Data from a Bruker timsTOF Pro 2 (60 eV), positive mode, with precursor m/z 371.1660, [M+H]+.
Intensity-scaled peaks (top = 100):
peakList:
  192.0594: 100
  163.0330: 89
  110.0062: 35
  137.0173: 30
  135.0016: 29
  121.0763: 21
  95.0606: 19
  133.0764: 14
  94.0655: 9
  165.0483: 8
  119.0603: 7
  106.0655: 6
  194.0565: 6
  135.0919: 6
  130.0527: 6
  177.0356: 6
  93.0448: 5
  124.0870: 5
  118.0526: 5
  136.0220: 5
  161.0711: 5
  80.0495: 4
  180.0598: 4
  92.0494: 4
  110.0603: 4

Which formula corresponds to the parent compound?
C18H22N6OS
SMILES:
CCc1nc(NCC2CC(=O)N(C)C2c2cnn(C)c2)c2ccsc2n1
